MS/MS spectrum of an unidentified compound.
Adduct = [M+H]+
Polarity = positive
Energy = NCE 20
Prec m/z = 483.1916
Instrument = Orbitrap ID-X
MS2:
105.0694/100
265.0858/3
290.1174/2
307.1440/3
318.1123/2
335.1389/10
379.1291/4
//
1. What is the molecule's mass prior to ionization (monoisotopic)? 482.1842
2. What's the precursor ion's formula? C29H27N2O5+
3. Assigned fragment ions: 379.1291 C21H19N2O5+, 335.1389 C20H19N2O3+, 307.1440 C19H19N2O2+, 105.0694 C8H9+
4. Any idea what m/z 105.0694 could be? C8H9+
5. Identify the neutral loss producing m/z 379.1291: C8H8
6. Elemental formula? C29H26N2O5
7. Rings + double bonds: 18
8. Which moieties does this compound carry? carboxylic acid; carbamate; benzene ring
9. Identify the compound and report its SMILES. Cc1noc(-c2ccc(-c3ccc(C4(C(=O)O)CC4)cc3)cc2)c1NC(=O)OC(C)c1ccccc1
